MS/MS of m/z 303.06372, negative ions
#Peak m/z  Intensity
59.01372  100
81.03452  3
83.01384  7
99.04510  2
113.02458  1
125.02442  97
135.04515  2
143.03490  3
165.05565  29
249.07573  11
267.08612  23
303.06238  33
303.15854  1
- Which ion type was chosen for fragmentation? [M+Cl]-
- Molecular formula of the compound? C13H16O6
- Assigned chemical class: Lactones / Gamma butyrolactones
- Name: (4R,5S)-4-hydroxy-5-[(1S,2R,3R)-1,2,3-trihydroxy-3-phenylpropyl]oxolan-2-one
- Structure, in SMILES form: O=C1CC(O)C(C(O)C(O)C(O)c2ccccc2)O1
- Genus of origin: Goniothalamus
- Which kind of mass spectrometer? Orbitrap ID-X
- Which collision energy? NCE 15%
